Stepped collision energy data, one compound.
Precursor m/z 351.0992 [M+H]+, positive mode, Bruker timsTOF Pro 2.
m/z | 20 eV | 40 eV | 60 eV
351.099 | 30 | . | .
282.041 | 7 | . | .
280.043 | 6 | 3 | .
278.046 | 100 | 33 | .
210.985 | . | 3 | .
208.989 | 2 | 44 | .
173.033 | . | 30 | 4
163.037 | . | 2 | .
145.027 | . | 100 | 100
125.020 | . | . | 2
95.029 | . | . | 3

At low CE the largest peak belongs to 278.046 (C11H11F3NO2S+); by high CE, 145.027 (C7H4F3+) is largest.
Question: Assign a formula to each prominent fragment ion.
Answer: 278.046 C11H11F3NO2S+; 208.989 C7H4F3O2S+; 145.027 C7H4F3+
Question: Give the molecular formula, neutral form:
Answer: C14H17F3N2O3S
Question: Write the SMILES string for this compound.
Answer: CN(C)C(=O)C1CCCN1S(=O)(=O)c1cccc(C(F)(F)F)c1
